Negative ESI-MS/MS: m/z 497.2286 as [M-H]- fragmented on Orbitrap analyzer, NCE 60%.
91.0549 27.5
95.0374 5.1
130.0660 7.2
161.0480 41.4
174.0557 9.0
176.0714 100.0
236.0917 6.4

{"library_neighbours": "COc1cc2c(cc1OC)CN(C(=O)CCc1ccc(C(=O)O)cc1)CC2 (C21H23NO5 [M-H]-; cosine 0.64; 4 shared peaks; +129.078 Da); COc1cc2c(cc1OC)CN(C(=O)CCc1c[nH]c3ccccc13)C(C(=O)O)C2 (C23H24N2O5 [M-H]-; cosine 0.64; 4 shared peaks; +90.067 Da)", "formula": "C27H34N2O7", "groups": "carboxylic acid, ester, amide, methoxy, secondary amine, benzene ring", "name": "Moexipril", "smiles": "CCOC(=O)C(CCc1ccccc1)NC(C)C(=O)N1Cc2cc(OC)c(OC)cc2CC1C(=O)O"}
